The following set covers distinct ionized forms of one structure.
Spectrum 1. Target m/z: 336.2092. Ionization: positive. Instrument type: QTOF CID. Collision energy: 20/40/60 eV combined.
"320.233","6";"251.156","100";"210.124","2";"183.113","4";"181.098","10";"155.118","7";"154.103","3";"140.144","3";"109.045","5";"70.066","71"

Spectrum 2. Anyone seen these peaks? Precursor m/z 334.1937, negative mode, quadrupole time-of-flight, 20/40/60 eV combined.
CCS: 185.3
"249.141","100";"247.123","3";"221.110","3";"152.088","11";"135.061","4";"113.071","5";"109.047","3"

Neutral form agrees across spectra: 335.2019 from 336.2092 as [M+H]+, 335.2010 from 334.1937 as [M-H]-.
1. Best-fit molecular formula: C18H26FN3O2
2. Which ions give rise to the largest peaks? from the [M-H]- precursor, 249.141 C14H18FN2O-; 221.110 C12H14FN2O-; 152.088 C9H11FN-; 135.061 C9H8F-; 113.071 C5H9N2O-
3. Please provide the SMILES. CC(C)NC(=O)N1CCCC1C(=O)NCCCc1cccc(F)c1
4. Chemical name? (2S)-N2-[3-(3-fluorophenyl)propyl]-N1-(propan-2-yl)pyrrolidine-1,2-dicarboxamide
